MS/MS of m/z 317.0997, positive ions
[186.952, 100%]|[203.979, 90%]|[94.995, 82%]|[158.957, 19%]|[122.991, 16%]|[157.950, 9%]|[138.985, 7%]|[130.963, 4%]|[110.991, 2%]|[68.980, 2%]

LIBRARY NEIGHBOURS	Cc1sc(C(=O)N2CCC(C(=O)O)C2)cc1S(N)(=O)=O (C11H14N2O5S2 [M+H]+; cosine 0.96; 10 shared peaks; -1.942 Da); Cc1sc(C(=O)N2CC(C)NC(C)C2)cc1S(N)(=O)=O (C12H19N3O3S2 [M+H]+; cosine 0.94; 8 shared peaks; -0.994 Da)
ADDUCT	[M+H]+
FORMULA	C13H20N2O3S2
FRAGMENTS	203.979 C6H6NO3S2+; 186.952 C6H3O3S2+; 94.995 C5H3S+
SMILES	c1(S(N)(=O)=O)cc(C(=O)N(CC(C)C)C2CC2)sc1C
NAME	N-cyclopropyl-5-methyl-N-(2-methylpropyl)-4-sulfamoylthiophene-2-carboxamide
INSTRUMENT	Bruker timsTOF Pro 2
COLLISION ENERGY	40 eV
CCS	172.4
